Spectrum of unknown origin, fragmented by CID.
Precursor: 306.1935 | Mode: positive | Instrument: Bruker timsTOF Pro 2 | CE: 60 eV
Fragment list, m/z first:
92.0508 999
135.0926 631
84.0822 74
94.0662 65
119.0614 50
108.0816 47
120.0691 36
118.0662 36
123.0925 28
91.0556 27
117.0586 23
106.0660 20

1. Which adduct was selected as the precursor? [M+H]+
2. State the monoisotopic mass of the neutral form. 305.1852
3. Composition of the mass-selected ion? C15H24N5O2+
4. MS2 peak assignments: 135.0926 C8H11N2+, 92.0508 C6H6N+, 84.0822 C5H10N+
5. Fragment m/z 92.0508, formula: C6H6N+
6. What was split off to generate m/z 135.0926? C7H13N3O2
7. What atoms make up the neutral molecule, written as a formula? C15H23N5O2
8. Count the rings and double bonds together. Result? 7
9. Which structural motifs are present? lactam; aniline nitrogen; urea; pyridine
10. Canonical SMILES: CN(C)c1ncccc1CNC(=O)NC1CCCCNC1=O
11. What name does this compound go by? 3-{[2-(dimethylamino)pyridin-3-yl]methyl}-1-(2-oxoazepan-3-yl)urea
